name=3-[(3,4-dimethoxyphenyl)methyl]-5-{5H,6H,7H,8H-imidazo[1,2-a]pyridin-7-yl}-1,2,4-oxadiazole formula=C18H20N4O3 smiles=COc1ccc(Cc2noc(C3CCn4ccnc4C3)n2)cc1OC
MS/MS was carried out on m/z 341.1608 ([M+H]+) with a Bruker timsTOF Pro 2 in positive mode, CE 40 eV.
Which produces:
        m/z  intensidad
    151.076        1.00
    121.077        0.06
    107.049        0.06
    108.057        0.03
     91.054        0.02
    136.052        0.02
